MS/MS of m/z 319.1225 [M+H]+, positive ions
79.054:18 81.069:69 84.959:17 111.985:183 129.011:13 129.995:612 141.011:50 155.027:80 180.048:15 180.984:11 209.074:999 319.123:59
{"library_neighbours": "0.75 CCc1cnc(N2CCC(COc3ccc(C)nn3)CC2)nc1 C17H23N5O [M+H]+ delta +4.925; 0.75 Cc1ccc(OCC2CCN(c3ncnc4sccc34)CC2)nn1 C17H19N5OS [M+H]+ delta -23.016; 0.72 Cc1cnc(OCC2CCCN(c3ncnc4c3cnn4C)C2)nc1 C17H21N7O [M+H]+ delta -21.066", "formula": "C15H18N4O2S", "fragments": "209.074 C10H13N2OS+; 155.027 C6H7N2OS+; 141.011 C5H5N2OS+; 111.985 C4H2NOS+; 81.069 C6H9+", "smiles": "Cc1cnc(OCC2CCCN(C(=O)c3cscn3)C2)nc1", "instrument": "Orbitrap ID-X", "collision_energy": "merged NCE 15/20/60"}
